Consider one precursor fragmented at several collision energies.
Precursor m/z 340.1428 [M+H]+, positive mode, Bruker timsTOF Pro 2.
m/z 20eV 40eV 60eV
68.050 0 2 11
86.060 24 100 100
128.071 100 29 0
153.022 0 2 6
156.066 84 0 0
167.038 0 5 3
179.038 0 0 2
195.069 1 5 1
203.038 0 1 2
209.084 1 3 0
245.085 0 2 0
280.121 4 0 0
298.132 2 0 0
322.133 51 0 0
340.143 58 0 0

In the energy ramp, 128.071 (C6H10NO2+) starts as the base peak and 86.060 (C4H8NO+) ends as it.
- Annotate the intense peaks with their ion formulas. 322.133 C16H21ClN3O2+, 156.066 C7H10NO3+, 128.071 C6H10NO2+, 86.060 C4H8NO+, 68.050 C4H6N+
- Give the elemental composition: C16H22ClN3O3
- Molecular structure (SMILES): CCCNc1ccc(Cl)cc1NC(=O)C1CC(O)CN1C(C)=O
